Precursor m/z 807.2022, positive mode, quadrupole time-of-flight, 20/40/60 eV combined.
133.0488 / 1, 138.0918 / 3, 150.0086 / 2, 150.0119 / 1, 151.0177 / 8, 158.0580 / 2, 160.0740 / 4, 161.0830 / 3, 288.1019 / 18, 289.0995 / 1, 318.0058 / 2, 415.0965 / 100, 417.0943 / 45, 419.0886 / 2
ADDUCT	[2M+Na]+
FORMULA	C18H21ClN4O2S
PRECURSOR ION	C36H42Cl2N8NaO4S2+
GROUPS	amide; thioether; benzene ring; aryl chloride
SMILES	CN(C(=O)CSc1nnc(COc2ccccc2Cl)n1C)C1=CCCC1
